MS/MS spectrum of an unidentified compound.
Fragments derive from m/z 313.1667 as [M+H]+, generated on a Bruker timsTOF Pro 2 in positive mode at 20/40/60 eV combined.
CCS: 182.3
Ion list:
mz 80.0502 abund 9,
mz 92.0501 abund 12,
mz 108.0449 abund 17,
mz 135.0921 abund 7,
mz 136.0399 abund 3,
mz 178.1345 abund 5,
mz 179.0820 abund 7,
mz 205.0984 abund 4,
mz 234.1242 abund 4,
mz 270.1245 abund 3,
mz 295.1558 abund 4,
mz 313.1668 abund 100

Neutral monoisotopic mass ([M+H]+): 313.1667 - 1.0073 = 312.1594 Da
10 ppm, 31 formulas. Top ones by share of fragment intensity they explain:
C14H21FN4O3 -1.1 ppm, 79%
C17H20N4O2 +2.6 ppm, 83%
C15H25N2O3P -2.7 ppm, 75%
C16H25ClN2O2 -3.3 ppm, 63%
C14H24N4O2S -8.2 ppm, 74%
Going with C17H20N4O2 here - most fragments fit it, +2.6 ppm off, RDBE 10.
Annotated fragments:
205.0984 C11H13N2O2+, loss of C6H8N2
179.0820 C9H11N2O2+, loss of C8H10N2
178.1345 C10H16N3+, loss of C7H5NO2
135.0921 C8H11N2+, loss of C9H10N2O2
108.0449 C6H6NO+, loss of C11H15N3O
92.0501 C6H6N+, loss of C11H15N3O2
80.0502 C5H6N+, loss of C12H15N3O2
Here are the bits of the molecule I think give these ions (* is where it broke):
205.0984 *CCN(CC*)C(=O)c1cc(C2CC2)no1
178.1345 *N1CCN(Cc2ccccn2)CC1
108.0449 *c1cc(C2CC2)no1
92.0501 *Cc1ccccn1
We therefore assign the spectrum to O=C(c1cc(C2CC2)no1)N1CCN(Cc2ccccn2)CC1, a compound of formula C17H20N4O2.
